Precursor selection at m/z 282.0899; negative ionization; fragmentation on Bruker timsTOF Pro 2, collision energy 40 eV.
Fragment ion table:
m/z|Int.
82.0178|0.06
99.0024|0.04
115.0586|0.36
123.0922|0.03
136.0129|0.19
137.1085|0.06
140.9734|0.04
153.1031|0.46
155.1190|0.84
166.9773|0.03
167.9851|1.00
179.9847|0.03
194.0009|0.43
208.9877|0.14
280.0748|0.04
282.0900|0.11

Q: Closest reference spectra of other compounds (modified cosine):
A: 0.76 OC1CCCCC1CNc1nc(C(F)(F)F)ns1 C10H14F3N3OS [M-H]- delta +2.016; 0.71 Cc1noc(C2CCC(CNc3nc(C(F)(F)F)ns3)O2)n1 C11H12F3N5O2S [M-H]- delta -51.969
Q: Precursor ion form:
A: [M-H]-
Q: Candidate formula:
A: C10H16F3N3OS
Q: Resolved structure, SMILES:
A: CC(C)(C)CC(CO)Nc1nc(C(F)(F)F)ns1
